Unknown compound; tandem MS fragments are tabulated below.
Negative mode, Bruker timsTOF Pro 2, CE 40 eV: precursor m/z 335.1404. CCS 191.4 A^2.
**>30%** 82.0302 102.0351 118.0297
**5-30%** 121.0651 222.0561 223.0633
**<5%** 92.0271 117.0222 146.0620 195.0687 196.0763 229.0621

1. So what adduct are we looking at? [M-H]-
2. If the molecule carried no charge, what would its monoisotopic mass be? 336.1474
3. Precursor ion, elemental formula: C20H19N2O3-
4. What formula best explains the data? C20H20N2O3
5. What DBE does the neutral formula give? 12
6. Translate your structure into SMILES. CCOc1ccc(C(NC(=O)c2ocnc2C)c2ccccc2)cc1
